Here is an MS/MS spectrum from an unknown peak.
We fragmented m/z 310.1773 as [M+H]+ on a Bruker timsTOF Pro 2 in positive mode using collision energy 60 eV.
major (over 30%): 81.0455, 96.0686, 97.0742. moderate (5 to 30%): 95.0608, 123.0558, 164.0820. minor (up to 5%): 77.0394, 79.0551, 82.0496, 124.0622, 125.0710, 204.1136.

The [M+H]+ assignment implies a neutral mass of 310.1773 - 1.0073 = 309.1700 Da.
Taking C15H23N3O4 from the 21 candidates at 10 ppm (+3.8 ppm error, RDBE 6).
Main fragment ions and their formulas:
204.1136 C11H14N3O+, loss of C4H10O3
164.0820 C8H10N3O+, loss of C7H14O3
123.0558 C6H7N2O+, loss of C9H17NO3
96.0686 C5H8N2+, loss of C10H16NO4
95.0608 C5H7N2+, loss of C10H17NO4
81.0455 C4H5N2+, loss of C11H19NO4
Confirmed: CCOC1CC(NC(=O)c2cc(C)nn2C)(C(=O)O)C1(C)C (C15H23N3O4).
